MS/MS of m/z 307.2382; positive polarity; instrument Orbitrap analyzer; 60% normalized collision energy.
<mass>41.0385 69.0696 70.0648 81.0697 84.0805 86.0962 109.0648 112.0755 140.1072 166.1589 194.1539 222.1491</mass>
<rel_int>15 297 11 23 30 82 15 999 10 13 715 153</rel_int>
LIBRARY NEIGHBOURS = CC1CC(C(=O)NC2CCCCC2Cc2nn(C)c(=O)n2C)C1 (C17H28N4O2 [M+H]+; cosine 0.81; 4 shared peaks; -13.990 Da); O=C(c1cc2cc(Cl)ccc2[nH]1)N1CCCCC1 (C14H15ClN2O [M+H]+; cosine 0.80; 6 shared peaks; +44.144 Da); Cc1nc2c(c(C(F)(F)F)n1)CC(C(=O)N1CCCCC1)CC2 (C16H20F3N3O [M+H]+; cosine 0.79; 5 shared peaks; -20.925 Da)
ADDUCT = [M+H]+
CANDIDATE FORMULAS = C18H30N2O2 (+0.6 ppm), C11H30N8S (-1.6 ppm), C15H31FN2O3 (-3.1 ppm), C16H35O3P (-4.8 ppm); 5 CHNOPSFCl formulas within 5 ppm
FORMULA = C18H30N2O2
PRECURSOR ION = C18H31N2O2+
RDBE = 5
SMILES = N1(C(=O)C2CCC(C(=O)N3CCCCC3)CC2)CCCCC1
